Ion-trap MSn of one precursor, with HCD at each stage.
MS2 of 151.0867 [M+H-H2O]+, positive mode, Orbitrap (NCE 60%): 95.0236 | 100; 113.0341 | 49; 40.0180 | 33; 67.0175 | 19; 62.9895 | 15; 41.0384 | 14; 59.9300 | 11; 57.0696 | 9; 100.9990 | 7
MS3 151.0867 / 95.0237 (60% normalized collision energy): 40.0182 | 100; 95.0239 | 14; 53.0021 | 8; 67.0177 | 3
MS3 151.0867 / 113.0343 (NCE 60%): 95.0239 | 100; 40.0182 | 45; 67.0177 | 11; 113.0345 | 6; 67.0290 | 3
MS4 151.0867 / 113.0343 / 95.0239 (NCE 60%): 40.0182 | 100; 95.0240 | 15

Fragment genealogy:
C8H11N2O+, minus C4H8 gives C4H3N2O+
Formula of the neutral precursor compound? C8H12N2O2
Structural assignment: CCC(C)n1ccc(C(=O)O)n1
